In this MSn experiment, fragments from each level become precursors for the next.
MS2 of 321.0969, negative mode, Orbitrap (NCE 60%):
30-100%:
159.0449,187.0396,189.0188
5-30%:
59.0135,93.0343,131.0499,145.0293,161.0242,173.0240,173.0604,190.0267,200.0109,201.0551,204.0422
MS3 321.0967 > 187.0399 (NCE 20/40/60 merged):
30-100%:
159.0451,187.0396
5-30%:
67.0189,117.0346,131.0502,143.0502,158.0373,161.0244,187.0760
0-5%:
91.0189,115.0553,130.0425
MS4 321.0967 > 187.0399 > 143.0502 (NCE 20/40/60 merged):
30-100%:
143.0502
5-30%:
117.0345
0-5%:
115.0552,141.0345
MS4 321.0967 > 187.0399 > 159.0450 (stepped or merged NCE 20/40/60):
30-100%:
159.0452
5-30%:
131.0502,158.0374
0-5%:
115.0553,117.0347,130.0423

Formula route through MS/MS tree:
C16H17O7- -(C5H10O4)-> C11H7O3- -(CO2)-> C10H7O-
C16H17O7- -(C5H10O4)-> C11H7O3- -(CO)-> C10H7O2-
Question: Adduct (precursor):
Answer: [M-H]-
Question: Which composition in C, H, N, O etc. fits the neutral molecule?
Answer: C16H18O7
Question: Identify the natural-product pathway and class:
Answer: Polyketides > Naphthalenes > Naphthoquinones
Question: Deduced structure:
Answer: C1(=O)c2cccc(O)c2C(=O)C2(O)C(C)OC(CCO)CC12O
Question: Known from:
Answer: Streptomyces hebeiensis
